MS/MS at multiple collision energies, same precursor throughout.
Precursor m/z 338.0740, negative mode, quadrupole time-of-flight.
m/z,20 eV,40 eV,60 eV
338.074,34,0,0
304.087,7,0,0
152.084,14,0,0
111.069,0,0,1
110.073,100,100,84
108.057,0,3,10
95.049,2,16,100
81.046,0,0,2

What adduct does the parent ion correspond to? [M-H]-
For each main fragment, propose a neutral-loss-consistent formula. 152.084 C7H10N3O-, 110.073 C5H8N3-
Which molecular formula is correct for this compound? C15H18ClN3O2S
2D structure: c1(C)cc(NC(=O)CSCc2cc(OC)ccc2Cl)n(C)n1
